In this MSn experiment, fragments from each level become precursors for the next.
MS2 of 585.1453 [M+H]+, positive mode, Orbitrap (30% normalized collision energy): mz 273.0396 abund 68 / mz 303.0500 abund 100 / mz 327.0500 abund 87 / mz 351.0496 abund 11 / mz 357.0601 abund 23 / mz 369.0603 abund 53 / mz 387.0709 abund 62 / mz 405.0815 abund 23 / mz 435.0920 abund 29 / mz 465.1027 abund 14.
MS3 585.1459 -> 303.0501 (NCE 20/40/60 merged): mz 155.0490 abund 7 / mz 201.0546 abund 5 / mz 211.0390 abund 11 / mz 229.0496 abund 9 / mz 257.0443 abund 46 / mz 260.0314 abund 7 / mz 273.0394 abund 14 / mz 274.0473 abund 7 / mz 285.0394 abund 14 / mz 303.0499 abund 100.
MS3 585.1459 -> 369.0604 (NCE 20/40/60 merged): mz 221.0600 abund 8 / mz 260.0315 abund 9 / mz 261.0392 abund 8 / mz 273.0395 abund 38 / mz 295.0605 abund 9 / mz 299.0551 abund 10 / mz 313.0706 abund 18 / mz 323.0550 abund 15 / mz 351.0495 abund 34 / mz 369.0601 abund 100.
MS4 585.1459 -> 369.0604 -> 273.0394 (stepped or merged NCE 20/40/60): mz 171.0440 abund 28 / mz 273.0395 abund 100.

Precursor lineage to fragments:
C25H29O16+ -(C10H18O9)-> C15H11O7+
C25H29O16+ -(C6H16O8)-> C19H13O8+ -(C5H4O2)-> C14H9O6+
Formula: C25H28O16. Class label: Benzopyrans. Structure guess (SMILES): O=c1c2cc(OC3OC(CO)C(O)C(O)C3O)c(O)cc2oc2cc(O)c(C3OC(CO)C(O)C(O)C3O)c(O)c12. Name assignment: Neomangiferin.
